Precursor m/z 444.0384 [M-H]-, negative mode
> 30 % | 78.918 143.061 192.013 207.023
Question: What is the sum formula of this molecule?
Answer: C20H20BrN3O2S
Question: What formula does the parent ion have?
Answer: C20H19BrN3O2S-
Question: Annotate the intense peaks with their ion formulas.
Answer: 207.023 C9H7N2O2S-; 192.013 C9H6NO2S-; 78.918 Br-
Question: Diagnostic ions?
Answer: 78.918 = bromide
Question: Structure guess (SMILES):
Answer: O=S(=O)(NCCNCC=Cc1ccc(Br)cc1)c1cccc2cnccc12
Question: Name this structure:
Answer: h-89
Question: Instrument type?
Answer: Orbitrap ID-X
Question: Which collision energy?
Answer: NCE 45%
